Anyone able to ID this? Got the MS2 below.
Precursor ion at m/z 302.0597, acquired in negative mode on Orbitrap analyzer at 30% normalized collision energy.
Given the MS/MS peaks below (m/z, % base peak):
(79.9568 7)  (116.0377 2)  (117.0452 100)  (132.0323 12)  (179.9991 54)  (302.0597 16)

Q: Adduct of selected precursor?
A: [M-H]-
Q: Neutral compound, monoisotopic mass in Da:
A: 303.0678
Q: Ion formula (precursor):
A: C14H12N3O3S-
Q: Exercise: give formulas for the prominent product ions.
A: 179.9991 C7H4N2O2S-, 117.0452 C7H5N2-, 79.9568 O3S-
Q: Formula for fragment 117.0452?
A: C7H5N2-
Q: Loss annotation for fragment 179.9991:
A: C7H8NO
Q: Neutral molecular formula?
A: C14H13N3O3S
Q: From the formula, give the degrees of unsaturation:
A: 10
Q: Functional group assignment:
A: methoxy; aniline nitrogen; sulfonamide; benzene ring; pyridine
Q: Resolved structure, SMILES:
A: COc1ccccc1NS(=O)(=O)c1c[nH]c2ncccc12
